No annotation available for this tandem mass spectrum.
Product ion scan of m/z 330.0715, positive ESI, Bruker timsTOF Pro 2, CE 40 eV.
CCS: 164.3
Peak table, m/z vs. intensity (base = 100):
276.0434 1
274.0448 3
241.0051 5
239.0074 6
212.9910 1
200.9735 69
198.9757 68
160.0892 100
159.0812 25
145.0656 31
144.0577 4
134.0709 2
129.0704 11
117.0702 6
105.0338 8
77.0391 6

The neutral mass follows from [M+H]+ as 330.0715 - 1.0073 = 329.0642 Da.
The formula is C14H20BrNO3 (+4.8 ppm, RDBE 5).
Subformula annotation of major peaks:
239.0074 C11H12BrO+, loss of C3H9NO2
198.9757 C8H8BrO+, loss of C6H13NO2
160.0892 C11H12O+, loss of C3H9BrNO2
159.0812 C11H11O+, loss of C3H10BrNO2
145.0656 C10H9O+, loss of C4H12BrNO2
129.0704 C10H9+, loss of C4H12BrNO3
105.0338 C7H5O+, loss of C7H16BrNO2
Identified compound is N-{2-[(3-bromo-4-methoxyphenyl)methyl]-3-hydroxypropyl}propanamide; C14H20BrNO3; CCC(=O)NCC(CO)Cc1ccc(OC)c(Br)c1
